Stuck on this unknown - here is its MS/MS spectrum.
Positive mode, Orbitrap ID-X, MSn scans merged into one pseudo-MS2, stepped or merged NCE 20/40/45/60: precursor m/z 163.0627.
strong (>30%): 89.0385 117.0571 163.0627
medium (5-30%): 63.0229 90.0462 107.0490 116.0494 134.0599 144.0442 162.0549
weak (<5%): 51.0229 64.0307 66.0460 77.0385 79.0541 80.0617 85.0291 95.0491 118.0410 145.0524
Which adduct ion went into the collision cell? [M]+
Formula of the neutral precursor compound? C9H9NO2
Tentative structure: O=C(O)c1cccc2c1NCC2
